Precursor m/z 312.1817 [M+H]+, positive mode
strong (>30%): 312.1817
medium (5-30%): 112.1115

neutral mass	311.1746
candidate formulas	C17H21N5O (-0.6 ppm), C17H29NS2 (+0.9 ppm), C12H21F4N5 (+3.6 ppm), C16H25NO5 (+3.7 ppm); 10 CHNOPSFCl formulas within 5 ppm
formula	C17H21N5O
smiles	Cc1nc(-c2nn(CCN3CCCCC3)c3ccccc23)no1
name	3-(5-METHYL-1,2,4-OXADIAZOL-3-YL)-1-[2-(PIPERIDIN-1-YL)ETHYL]-1H-INDAZOLE
instrument	Orbitrap ID-X
collision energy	NCE 20
